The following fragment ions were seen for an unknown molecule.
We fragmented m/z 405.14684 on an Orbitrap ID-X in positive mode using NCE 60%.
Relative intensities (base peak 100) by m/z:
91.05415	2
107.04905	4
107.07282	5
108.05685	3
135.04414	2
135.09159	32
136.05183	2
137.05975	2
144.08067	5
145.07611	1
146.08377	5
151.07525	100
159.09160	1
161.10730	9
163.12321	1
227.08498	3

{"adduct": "[M+H]+", "neutral_mass": "404.1406", "formula": "C20H24N2O5S", "rdbe": "10", "smiles": "COc1ccc(CC(=O)Nc2cc(N3CCCS3(=O)=O)ccc2C)cc1OC"}
